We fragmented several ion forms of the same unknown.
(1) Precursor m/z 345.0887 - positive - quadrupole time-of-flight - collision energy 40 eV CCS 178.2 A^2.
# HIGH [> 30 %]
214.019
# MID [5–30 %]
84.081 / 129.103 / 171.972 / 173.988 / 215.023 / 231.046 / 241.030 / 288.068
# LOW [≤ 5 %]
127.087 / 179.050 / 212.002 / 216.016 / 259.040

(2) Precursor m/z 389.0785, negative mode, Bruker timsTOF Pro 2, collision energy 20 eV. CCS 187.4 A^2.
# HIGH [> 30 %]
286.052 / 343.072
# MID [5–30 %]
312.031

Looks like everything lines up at 344.0814 from 345.0887 as [M+H]+; 344.0803 from 389.0785 as [M+HCOO]- neutral.
1. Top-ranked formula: C14H18Cl2N4O2
2. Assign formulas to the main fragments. from the [M+H]+ precursor, 241.030 C11H11Cl2N2+, 231.046 C10H13Cl2N2+, 214.019 C10H10Cl2N+, 173.988 C7H6Cl2N+, 171.972 C7H4Cl2N+
3. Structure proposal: CNC(=O)NCC(=O)NC1CCN(c2ccc(Cl)cc2Cl)C1
